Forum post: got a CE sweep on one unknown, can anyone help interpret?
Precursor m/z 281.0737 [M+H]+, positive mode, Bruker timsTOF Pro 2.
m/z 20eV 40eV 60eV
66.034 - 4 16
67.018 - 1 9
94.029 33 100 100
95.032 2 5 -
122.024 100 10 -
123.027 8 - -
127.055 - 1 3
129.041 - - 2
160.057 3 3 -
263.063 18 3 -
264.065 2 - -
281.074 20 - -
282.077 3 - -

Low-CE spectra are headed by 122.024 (C6H4NO2+); high-CE spectra are headed by 94.029 (C5H4NO+).
Q: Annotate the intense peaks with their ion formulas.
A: 263.063 C13H9F2N2O2+, 122.024 C6H4NO2+, 94.029 C5H4NO+, 66.034 C4H4N+
Q: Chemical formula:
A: C13H10F2N2O3
Q: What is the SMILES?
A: COc1cc(F)c(NC(=O)c2ncccc2O)cc1F
